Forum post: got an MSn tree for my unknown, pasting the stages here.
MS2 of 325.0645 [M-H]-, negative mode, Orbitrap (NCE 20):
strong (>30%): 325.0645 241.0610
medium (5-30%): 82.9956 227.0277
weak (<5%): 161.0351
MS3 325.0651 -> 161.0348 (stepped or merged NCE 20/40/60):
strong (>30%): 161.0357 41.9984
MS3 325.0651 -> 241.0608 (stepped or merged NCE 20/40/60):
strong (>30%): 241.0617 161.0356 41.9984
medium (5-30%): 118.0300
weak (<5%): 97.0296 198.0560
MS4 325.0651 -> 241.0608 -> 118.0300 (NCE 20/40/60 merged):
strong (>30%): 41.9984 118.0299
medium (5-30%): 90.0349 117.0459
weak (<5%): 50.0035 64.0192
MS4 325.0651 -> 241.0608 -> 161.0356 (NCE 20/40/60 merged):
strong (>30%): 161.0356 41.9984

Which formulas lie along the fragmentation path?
C17H13N2O3S- -(C9H8OS)-> C8H5N2O2-
C17H13N2O3S- -(C4H4S)-> C13H9N2O3- -(C6H5NO2)-> C7H4NO-
C17H13N2O3S- -(C4H4S)-> C13H9N2O3- -(C5H4O)-> C8H5N2O2-
Which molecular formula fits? C17H14N2O3S
Can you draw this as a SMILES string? O=C(Nc1ccccc1C(=O)NCc1ccco1)c1cccs1
Record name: N-(2-{[(2-furylmethyl)amino]carbonyl}phenyl)-2-thiophenecarboxamide
